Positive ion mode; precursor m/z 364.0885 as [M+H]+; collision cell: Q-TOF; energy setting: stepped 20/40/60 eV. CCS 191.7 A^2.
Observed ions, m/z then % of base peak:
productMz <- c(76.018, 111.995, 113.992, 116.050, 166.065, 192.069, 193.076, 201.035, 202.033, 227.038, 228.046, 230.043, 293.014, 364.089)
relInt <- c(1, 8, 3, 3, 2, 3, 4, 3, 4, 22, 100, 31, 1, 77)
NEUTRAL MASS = 363.0808
PRECURSOR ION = C17H19ClN3O2S+
FRAGMENTS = 227.038 C13H8ClN2+, 193.076 C13H9N2+
FORMULA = C17H18ClN3O2S
RDBE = 10
GROUPS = sulfonamide, benzene ring, pyridine, imidazole, aryl chloride
SMILES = c1(S(=O)(=O)N(CC)CC)ccc(-c2cn3cc(Cl)ccc3n2)cc1
